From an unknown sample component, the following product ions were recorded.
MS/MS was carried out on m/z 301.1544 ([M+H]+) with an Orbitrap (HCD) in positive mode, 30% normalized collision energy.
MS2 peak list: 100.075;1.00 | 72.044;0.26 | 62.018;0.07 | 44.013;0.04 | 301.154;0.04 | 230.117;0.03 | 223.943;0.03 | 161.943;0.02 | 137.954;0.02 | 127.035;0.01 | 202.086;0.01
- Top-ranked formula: C17H20N2O3
- Best-matching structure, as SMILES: CCN(CC)C(=O)Oc1cc(=O)n2c3c(cccc13)CCC2
